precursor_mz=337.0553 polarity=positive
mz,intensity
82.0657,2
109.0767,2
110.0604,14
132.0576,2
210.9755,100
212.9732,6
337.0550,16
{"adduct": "[M+H]+", "formula": "C15H17BrN2O2", "precursor_ion": "C15H18BrN2O2+", "fragments": "210.9755 C9H8BrO+, 110.0604 C6H8NO+", "smiles": "Brc1ccc(CC)c(C(=O)NCc2coc(CC)n2)c1", "instrument": "Bruker timsTOF Pro 2", "collision_energy": "20 eV"}
